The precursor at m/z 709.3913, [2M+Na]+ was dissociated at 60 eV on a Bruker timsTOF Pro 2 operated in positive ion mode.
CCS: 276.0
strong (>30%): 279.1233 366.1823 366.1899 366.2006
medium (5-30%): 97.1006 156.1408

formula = C18H25N5O2
precursor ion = C36H50N10NaO4+
fragments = 366.1899 C18H25N5NaO2+, 279.1233 C16H15N4O+, 97.1006 C7H13+
rdbe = 9
groups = amide; tertiary amine; benzene ring; morpholine
smiles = CCC(C)(CNC(=O)c1cnn(-c2ccccc2)n1)N1CCOCC1
